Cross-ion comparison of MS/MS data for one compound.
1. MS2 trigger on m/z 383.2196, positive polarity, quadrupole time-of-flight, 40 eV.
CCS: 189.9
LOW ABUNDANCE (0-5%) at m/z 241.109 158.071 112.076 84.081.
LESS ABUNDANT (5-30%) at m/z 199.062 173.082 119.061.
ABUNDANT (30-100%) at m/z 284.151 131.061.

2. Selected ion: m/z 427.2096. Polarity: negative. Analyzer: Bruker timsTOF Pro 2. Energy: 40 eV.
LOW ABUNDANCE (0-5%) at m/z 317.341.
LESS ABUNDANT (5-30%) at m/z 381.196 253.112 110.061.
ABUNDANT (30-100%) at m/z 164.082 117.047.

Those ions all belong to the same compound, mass 382.2123 from 383.2196 as [M+H]+; 382.2114 from 427.2096 as [M+HCOO]-.
FORMULA	C20H26N6O2
FRAGMENTS	from the [M+H]+ precursor, 284.151 C15H18N5O+; 199.062 C10H7N4O+; 173.082 C9H9N4+; 131.061 C8H7N2+; 119.061 C7H7N2+
SMILES	CC(C)CNC(=O)N1CCCC(c2nc(Cn3cnc4ccccc43)no2)C1
